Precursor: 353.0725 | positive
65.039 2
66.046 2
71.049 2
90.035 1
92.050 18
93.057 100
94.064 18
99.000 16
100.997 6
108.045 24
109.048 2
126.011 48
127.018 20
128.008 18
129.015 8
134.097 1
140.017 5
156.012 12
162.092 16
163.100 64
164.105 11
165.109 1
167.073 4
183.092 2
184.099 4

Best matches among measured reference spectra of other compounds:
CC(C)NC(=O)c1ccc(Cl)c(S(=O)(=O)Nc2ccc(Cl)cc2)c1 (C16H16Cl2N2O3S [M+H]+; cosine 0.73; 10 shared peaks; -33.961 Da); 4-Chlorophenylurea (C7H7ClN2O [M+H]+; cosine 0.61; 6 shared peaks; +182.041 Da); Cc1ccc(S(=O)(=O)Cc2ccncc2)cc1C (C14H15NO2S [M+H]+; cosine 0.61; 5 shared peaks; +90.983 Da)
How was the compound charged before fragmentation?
[M+H]+
Formulas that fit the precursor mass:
C9H16F4N4O2S2 (+0.4 ppm), C16H17ClN2O3S (+1.1 ppm), C21H14ClFO2 (-4.0 ppm), C10H15F3O10 (+9.9 ppm); 139 CHNOPSFCl formulas within 10 ppm
Deduce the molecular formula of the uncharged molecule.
C16H17ClN2O3S
What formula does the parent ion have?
C16H18ClN2O3S+
What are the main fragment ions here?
126.011 C6H5ClN+, 93.057 C6H7N+, 92.050 C6H6N+
Structural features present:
amide; aniline nitrogen; sulfonamide; benzene ring; aryl chloride
Structure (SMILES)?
N(c1ccc(Cl)cc1)S(=O)(=O)c1ccc(NC(=O)CCC)cc1
Instrument:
Bruker timsTOF Pro 2
Collision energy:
40 eV
CCS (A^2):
189.0
